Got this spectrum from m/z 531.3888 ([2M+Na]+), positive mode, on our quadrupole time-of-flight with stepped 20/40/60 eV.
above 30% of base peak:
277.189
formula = C14H26N2O2
